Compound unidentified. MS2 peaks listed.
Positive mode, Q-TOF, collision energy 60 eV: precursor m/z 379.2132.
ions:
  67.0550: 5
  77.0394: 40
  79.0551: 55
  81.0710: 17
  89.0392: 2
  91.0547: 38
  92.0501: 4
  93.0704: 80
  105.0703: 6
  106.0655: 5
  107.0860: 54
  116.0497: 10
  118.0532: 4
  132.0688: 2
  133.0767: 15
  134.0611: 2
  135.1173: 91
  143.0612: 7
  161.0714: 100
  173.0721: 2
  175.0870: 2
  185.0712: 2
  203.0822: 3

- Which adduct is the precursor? [M+H]+
- Best-fit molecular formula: C22H26N4O2
- Identify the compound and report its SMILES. Cc1[nH]c(=O)c(C#N)c(C)c1CCc1nc(C23CC4CC(CC(C4)C2)C3)no1
- Best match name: 5-{2-[3-(adamantan-1-yl)-1,2,4-oxadiazol-5-yl]ethyl}-4,6-dimethyl-2-oxo-1,2-dihydropyridine-3-carbonitrile
